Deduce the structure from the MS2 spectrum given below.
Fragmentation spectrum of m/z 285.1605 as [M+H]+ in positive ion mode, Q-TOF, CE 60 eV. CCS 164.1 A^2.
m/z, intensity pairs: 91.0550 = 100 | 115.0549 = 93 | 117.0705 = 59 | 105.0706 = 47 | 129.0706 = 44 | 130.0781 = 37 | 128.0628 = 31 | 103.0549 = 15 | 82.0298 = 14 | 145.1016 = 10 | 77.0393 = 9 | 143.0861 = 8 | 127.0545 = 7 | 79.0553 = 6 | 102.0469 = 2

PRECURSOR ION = C17H21N2O2+
FORMULA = C17H20N2O2
SMILES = Cc1noc(C)c1C(=O)NCC1CCCc2ccccc21
